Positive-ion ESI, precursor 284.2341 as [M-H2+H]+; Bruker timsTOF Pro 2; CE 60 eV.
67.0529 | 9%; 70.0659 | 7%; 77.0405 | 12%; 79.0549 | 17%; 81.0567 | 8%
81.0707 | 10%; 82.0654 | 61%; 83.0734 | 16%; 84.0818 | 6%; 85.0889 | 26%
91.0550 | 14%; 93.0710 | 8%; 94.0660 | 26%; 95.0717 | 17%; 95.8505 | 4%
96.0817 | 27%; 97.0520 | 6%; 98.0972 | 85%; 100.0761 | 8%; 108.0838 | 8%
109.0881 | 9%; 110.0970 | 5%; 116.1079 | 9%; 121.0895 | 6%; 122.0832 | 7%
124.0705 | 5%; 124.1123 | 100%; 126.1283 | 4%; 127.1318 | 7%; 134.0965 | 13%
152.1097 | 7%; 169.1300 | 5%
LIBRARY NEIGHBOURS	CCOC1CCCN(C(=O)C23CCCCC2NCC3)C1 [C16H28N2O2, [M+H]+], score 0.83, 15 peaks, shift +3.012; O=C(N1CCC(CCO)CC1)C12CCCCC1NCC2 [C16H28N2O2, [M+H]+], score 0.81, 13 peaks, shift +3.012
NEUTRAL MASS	285.2416
FORMULA	C15H31N3O2
FRAGMENTS	124.1123 C8H14N+, 98.0972 C6H12N+, 96.0817 C6H10N+, 95.0717 C6H9N+, 94.0660 C6H8N+, 85.0889 C5H11N+, 82.0654 C5H8N+, 79.0549 C6H7+
RDBE	2
GROUPS	amide, alcohol, tertiary amine, pyrrolidine
SMILES	CC1CCC(C)N1C(C)C(=O)NCC(C)(O)CN(C)C
